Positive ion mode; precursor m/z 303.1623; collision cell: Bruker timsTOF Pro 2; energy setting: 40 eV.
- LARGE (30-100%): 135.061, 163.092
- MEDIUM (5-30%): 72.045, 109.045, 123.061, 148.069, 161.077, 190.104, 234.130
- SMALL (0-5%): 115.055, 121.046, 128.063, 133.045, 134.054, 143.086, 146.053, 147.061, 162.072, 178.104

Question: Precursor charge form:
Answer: [M+H]+
Question: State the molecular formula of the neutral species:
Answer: C16H19FN4O
Question: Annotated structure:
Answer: CC1Cc2cc(F)ccc2C(C)N1C(=O)CCn1ccnn1
Question: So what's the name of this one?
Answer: 1-(6-fluoro-1,3-dimethyl-1,2,3,4-tetrahydroisoquinolin-2-yl)-3-(1H-1,2,3-triazol-1-yl)propan-1-one
